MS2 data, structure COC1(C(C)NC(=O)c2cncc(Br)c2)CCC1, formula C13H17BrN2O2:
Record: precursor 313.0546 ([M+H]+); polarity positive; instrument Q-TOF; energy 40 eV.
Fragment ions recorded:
+++ > 30 %: 155.9448 [C5H3BrN+]; 157.9603 [C5H5BrN+]; 183.9396 [C6H3BrNO+]; 185.9553 [C6H5BrNO+]; 200.9660 [C6H6BrN2O+]; 237.9740 [C9H7BrN2O+]; 252.9964 [C10H10BrN2O+]
++ 5–30 %: 174.0786 [C10H10N2O+]
CCS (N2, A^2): 171.9
